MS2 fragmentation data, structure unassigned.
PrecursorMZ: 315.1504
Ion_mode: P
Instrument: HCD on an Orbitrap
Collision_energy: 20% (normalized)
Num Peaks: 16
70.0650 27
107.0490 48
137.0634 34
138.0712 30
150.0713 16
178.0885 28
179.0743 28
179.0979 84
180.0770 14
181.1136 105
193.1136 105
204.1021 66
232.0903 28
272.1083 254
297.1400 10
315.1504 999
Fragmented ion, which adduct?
[M+H]+
Formula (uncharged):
C18H19FN2O2
Report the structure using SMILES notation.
O=C(COc1ccccc1)N1CCN(c2ccccc2F)CC1
